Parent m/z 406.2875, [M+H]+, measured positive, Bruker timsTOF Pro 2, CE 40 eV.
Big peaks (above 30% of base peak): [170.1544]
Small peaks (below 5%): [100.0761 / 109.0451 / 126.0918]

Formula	C23H36FN3O2
Precursor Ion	C23H37FN3O2+
Fragments	170.1544 C10H20NO+
Smiles	CCC(CC)C(C(=O)NC1CCN(Cc2ccc(F)cc2)CC1)N1CCOCC1
Name	3-ethyl-N-{1-[(4-fluorophenyl)methyl]piperidin-4-yl}-2-(morpholin-4-yl)pentanamide
